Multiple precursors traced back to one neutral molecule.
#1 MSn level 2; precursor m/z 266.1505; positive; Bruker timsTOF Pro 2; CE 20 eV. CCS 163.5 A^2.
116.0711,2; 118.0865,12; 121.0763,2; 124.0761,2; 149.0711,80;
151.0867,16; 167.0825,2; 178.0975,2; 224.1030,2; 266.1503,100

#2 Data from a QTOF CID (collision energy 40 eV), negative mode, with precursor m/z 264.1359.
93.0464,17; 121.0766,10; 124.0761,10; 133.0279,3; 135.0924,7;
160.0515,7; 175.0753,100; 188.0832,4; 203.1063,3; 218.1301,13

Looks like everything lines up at 265.1432 from 266.1505 as [M+H]+; 265.1432 from 264.1359 as [M-H]- neutral.
- Which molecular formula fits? C13H19N3O3
- MS2 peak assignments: from the [M-H]- precursor, 218.1301 C12H16N3O-; 188.0832 C10H10N3O-; 160.0515 C8H6N3O-; 121.0766 C7H9N2-
- Give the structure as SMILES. CCCN(CC(=O)O)C(=O)c1cncnc1C(C)C
